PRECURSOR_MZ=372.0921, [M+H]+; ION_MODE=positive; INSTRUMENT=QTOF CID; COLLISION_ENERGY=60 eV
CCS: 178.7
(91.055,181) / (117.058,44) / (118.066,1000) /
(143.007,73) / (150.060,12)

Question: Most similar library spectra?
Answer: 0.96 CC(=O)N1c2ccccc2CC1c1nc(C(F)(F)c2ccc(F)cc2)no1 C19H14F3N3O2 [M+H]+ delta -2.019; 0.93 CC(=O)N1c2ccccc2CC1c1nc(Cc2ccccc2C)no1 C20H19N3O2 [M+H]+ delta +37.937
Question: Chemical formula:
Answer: C19H15ClFN3O2
Question: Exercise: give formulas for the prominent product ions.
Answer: 143.007 C7H5ClF+; 118.066 C8H8N+
Question: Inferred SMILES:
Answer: CC(=O)N1c2ccccc2CC1c1nc(Cc2ccc(F)cc2Cl)no1
